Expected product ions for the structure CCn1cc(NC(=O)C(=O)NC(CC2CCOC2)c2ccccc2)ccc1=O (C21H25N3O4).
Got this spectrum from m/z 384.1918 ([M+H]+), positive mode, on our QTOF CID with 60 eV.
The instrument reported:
91.030 6 C5H3N2+
91.055 5 C7H7+
115.055 2 C9H7+
119.025 64 C6H3N2O+
128.063 4 C10H8+
129.070 9 C10H9+
137.035 100 C6H5N2O2+
142.079 2 C11H10+
165.067 33 C8H9N2O2+
